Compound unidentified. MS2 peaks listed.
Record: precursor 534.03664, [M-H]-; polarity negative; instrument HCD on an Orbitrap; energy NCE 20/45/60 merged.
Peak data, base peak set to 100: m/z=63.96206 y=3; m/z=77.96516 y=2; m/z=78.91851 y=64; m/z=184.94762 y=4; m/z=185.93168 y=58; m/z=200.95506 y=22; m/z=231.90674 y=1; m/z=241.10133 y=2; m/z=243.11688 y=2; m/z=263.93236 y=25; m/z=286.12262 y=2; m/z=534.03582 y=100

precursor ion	C27H21BrNO4S-
fragments	263.93236 C7H7BrNO3S-, 78.91851 Br-
formula	C27H22BrNO4S
class	Phenylpropanoids and polyketides / Cinnamic acids and derivatives
smiles	c1cc2ccccc2cc1Cc1ccccc1C=CC(=O)NS(=O)(=O)c1cc(Br)ccc1OC
